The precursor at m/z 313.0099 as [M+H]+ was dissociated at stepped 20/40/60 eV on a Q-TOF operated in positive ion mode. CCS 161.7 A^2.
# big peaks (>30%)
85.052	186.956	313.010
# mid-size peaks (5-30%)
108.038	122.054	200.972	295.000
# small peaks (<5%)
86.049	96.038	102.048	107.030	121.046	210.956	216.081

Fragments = 295.000 C11H9BrFN4+, 200.972 C8H7BrF+, 186.956 C7H5BrF+, 122.054 C8H7F+, 85.052 C2H5N4+
Neutral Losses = H2O (water) to 295.000
Formula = C11H10BrFN4O
Groups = amide; benzene ring; aryl fluoride; aryl bromide
Smiles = O=C(CCc1ccc(Br)cc1F)Nc1nnc[nH]1
